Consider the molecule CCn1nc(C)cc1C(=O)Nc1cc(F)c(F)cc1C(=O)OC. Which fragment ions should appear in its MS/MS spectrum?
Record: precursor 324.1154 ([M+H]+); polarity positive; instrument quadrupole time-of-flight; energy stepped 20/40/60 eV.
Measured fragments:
109.0402 | 999 (C5H5N2O+) / 126.0153 | 63 (C6H2F2N+) / 137.0718 | 94 / 156.0263 | 22 (C7H4F2NO+) / 182.0053 | 116 (C8H2F2NO2+) / 264.0583 | 134 (C12H8F2N3O2+) / 278.0739 | 25 (C13H10F2N3O2+) / 292.0898 | 116 (C14H12F2N3O2+) / 324.1166 | 605 (C15H16F2N3O3+)
